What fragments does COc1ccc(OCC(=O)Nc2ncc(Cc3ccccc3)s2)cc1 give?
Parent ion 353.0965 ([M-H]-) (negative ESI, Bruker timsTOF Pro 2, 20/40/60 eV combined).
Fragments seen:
#1 MZ=97.995|INT=7.7 (C3H2N2S-)
#2 MZ=108.022|INT=75.9 (C6H4O2-)
#3 MZ=123.043|INT=4.7 (C7H7O2-)
#4 MZ=188.042|INT=15.6 (C10H8N2S-)
#5 MZ=189.047|INT=8.8
#6 MZ=190.033|INT=2.3
#7 MZ=280.068|INT=4.3
#8 MZ=295.089|INT=4.5 (C17H15N2OS-)
#9 MZ=353.097|INT=100.0
